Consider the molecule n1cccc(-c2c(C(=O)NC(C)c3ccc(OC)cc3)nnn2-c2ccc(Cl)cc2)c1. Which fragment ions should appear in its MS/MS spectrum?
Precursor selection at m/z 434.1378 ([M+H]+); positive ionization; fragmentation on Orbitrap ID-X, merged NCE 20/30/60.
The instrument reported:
<masses>79.054 103.054 105.069 120.044 120.057 135.080 150.091 192.068 193.076 194.084 221.071 227.037 228.045 229.053 255.032 257.048 272.059 273.043 300.065 434.138</masses>
<heights>7 5 26 2 4 100 4 7 3 35 3 3 4 61 6 6 3 7 3 48</heights>
<assignment>"C6H7+" "C8H7+" "C8H9+" "" "" "C9H11O+" "C9H12NO+" "" "" "" "" "" "" "" "" "" "" "" "" "C23H21ClN5O2+"</assignment>
